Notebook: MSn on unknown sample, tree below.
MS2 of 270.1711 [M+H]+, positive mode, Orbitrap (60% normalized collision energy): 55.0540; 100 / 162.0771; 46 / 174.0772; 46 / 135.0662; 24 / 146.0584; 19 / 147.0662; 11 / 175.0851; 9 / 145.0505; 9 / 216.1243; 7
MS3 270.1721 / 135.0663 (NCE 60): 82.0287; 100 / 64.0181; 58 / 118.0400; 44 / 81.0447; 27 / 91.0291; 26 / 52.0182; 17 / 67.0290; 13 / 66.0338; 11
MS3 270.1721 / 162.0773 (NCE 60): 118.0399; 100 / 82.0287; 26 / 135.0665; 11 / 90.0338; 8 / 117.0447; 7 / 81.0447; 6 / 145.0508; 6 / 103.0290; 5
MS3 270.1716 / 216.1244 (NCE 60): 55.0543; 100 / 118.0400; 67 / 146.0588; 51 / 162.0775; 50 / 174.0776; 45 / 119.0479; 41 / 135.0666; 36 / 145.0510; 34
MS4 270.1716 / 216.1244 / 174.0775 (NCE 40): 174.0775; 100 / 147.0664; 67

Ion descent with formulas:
C15H20N5+, minus C8H12 gives C7H8N5+
C15H20N5+, minus C4H6 gives C11H14N5+, minus C3H6 gives C8H8N5+
Which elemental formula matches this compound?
C15H19N5
SMILES:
Nc1ccc2c(N(CC3CC3)CC3CC3)ncnc2n1
